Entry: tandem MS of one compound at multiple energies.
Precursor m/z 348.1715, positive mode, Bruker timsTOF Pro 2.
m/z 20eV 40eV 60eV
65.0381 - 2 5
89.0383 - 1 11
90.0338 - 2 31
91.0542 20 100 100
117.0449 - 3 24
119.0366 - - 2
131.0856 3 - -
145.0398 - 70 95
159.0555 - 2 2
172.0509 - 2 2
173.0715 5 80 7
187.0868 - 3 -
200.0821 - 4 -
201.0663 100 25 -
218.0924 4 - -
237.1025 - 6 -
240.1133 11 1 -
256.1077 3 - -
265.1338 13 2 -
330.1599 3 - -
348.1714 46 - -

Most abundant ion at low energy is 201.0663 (C11H9N2O2+); at high energy it is 91.0542 (C7H7+).
- Precursor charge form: [M+H]+
- Can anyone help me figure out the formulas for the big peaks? 240.1133 C14H14N3O+; 201.0663 C11H9N2O2+; 173.0715 C10H9N2O+; 145.0398 C8H5N2O+; 117.0449 C7H5N2+; 91.0542 C7H7+; 89.0383 C7H5+
- Chemical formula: C21H21N3O2
- Which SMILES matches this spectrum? CCn1nc(C(=O)N(Cc2ccccc2)C2CC2)c(=O)c2ccccc21
- Title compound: N-benzyl-N-cyclopropyl-1-ethyl-4-oxo-1,4-dihydrocinnoline-3-carboxamide
